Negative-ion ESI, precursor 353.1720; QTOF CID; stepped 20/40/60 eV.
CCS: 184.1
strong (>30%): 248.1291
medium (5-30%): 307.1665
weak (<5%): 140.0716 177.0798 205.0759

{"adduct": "[M+HCOO]-", "neutral_mass": "308.1736", "formula": "C16H24N2O4", "neutral_losses": "CH2O2 (formic acid from the adduct) to 307.1665", "smiles": "Cc1oc(C(C)C)cc1C(=O)N1CCCC(O)(CC(N)=O)C1", "name": "2-{3-hydroxy-1-[2-methyl-5-(propan-2-yl)furan-3-carbonyl]piperidin-3-yl}acetamide"}
